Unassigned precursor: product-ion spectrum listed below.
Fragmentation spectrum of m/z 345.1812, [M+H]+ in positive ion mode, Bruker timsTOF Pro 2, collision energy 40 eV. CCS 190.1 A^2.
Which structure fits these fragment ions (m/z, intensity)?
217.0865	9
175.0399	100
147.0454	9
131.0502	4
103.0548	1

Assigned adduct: [M+H]+. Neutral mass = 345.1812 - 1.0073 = 344.1739 Da.
51 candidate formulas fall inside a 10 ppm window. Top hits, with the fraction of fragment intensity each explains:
C19H24N2O4 +0.9 ppm, 100%
C12H24N8O2S -1.1 ppm, 100%
C14H27F3N2O2S -1.8 ppm, 100%
C16H25FN2O5 -2.4 ppm, 100%
Result: C19H24N2O4 (+0.9 ppm, RDBE 9). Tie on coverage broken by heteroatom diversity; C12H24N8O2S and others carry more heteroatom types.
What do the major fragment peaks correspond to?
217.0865 C13H13O3+, loss of C6H12N2O
175.0399 C10H7O3+, loss of C9H18N2O
147.0454 C9H7O2+, loss of C10H18N2O2; coumaroyl acylium
131.0502 C9H7O+, loss of C10H18N2O3
Assign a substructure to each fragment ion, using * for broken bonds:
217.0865 *C(=O)C1=Cc2ccc(OCCC)cc2OC1
175.0399 *Oc1ccc2c(c1)OCC(C(*)=O)=C2
147.0454 *Oc1ccc2c(c1)OCC(*)=C2
131.0502 *C1=Cc2ccc(*)cc2OC1
Compound: CCCOc1ccc2c(c1)OCC(C(=O)N1CCCC(C(N)=O)C1)=C2; Formula: C19H24N2O4
